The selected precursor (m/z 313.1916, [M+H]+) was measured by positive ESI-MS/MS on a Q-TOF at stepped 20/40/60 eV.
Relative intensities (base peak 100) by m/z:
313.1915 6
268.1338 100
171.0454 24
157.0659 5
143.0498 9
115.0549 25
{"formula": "C19H24N2O2", "smiles": "CN(C)CC1CCCCN1C(=O)c1cccc(-c2ccoc2)c1"}
